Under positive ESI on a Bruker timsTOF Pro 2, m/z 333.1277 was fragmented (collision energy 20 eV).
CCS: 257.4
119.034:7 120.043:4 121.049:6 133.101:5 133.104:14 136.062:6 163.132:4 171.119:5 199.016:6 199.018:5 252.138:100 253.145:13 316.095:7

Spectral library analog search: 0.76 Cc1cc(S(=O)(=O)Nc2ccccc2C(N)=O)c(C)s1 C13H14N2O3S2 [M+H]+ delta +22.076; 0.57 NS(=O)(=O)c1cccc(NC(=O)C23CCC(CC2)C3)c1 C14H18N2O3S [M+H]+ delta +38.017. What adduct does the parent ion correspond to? [M+H]+. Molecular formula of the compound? C17H20N2O3S. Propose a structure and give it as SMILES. O=S(=O)(Nc1ccccc1C(N)=O)c1c(C)c(C)cc(C)c1C.
